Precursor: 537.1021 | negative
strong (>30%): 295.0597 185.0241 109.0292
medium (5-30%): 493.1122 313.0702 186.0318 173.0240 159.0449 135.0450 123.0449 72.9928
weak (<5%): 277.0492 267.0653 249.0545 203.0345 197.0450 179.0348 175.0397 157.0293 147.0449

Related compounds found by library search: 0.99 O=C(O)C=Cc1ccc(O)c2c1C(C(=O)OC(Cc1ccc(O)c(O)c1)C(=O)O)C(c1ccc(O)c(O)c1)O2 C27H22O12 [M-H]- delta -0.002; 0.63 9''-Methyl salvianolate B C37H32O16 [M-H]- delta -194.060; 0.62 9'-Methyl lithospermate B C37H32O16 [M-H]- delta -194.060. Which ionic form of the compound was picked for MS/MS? [M-H]-. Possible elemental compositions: C17H22ClF6N6O3P (+1.9 ppm), C19H17F3N10O4S (-2.5 ppm), C27H22O12 (-3.3 ppm), C28H20F2O9 (+3.4 ppm), C29H16F6N2O2 (-4.1 ppm); 351 CHNOPSFCl formulas within 5 ppm. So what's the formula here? C27H22O12. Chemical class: 2-arylbenzofuran flavonoids. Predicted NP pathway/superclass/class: Shikimates and Phenylpropanoids; Lignans. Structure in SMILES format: Oc1ccc(C2Oc3c(O)ccc(C=CC(=O)OC(Cc4ccc(O)c(O)c4)C(=O)O)c3C2C(=O)O)cc1O. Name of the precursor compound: Lithospermic acid. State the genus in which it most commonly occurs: Salvia. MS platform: Orbitrap ID-X. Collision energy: merged NCE 15/20/60.
